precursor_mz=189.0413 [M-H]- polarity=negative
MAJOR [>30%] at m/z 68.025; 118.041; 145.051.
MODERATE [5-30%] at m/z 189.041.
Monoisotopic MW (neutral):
190.0491
Which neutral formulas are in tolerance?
C8H14OS2 (-0.2 ppm), C5H10ClF3N2 (+0.6 ppm), C8H6N4O2 (-2.6 ppm); 4 CHNOPSFCl formulas within 5 ppm
Neutral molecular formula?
C8H6N4O2
Which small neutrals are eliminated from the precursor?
CO2 (carbon dioxide) to 145.051
Enter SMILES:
O=C(O)c1ccnc(-n2cncn2)c1
MS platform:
Orbitrap ID-X
Energy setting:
NCE 15/20/60 merged
